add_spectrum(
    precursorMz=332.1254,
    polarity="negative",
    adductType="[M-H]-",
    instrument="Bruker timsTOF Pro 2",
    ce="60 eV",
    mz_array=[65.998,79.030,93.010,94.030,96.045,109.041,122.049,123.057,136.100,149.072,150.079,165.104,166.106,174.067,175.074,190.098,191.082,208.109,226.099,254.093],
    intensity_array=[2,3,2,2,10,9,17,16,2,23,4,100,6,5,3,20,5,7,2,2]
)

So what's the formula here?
C16H19N3O5
Functional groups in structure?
carboxylic acid, amide, furan, pyrimidine
Give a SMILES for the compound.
Cc1nc(C(C)(C)C)[nH]c(=O)c1C(=O)NCc1ccc(C(=O)O)o1
